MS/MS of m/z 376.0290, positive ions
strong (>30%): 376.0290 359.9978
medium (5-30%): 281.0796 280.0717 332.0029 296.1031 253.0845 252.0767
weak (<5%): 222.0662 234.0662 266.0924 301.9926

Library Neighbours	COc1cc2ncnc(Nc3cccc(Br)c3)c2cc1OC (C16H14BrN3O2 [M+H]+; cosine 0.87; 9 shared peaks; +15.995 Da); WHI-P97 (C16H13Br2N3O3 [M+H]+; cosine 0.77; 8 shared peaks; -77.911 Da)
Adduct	[M+H]+
Neutral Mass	375.0219
Formula	C16H14BrN3O3
Fragments	359.9978 C15H11BrN3O3+, 332.0029 C14H11BrN3O2+, 296.1031 C16H14N3O3+, 281.0796 C15H11N3O3+, 280.0717 C15H10N3O3+, 266.0924 C15H12N3O2+, 252.0767 C14H10N3O2+, 234.0662 C14H8N3O+
Smiles	COc1cc2ncnc(Nc3ccc(O)c(Br)c3)c2cc1OC
Name	WHI-P154
Instrument	Orbitrap ID-X, MSn scans merged into one pseudo-MS2
Collision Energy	NCE 20/40/60 merged
